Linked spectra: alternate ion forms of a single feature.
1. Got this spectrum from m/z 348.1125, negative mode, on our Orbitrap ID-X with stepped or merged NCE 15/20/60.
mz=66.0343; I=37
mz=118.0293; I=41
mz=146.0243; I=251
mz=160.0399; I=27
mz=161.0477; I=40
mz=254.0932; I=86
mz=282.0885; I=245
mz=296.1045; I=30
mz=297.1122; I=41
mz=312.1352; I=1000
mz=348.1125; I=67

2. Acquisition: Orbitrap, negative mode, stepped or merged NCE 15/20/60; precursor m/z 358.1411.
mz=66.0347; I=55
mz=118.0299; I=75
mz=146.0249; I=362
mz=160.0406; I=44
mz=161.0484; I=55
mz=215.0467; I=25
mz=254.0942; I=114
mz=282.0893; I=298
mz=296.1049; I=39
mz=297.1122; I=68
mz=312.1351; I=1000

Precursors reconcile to 313.1431 from 348.1125 as [M+Cl]-, 313.1429 from 358.1411 as [M+HCOO]-.
Chemical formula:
C17H19N3O3
Can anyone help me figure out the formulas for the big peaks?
from the [M+HCOO]- precursor, 312.1351 C17H18N3O3-; 282.0893 C15H12N3O3-; 254.0942 C14H12N3O2-; 118.0299 C7H4NO-; 66.0347 C4H4N-
Write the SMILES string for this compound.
COc1cc2cc(C(=O)NCCn3cccc3)[nH]c2cc1OC
